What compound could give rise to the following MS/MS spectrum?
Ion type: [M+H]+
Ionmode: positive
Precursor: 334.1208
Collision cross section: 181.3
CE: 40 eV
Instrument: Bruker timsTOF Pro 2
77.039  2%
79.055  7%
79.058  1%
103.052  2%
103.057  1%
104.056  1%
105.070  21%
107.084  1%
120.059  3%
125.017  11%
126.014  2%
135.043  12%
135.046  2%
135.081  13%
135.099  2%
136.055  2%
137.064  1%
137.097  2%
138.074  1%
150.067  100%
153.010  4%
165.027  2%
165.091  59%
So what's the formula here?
C16H19N3O3S
Which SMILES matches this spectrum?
n1cccnc1SCC(=O)NC(C)c1cc(OC)ccc1OC
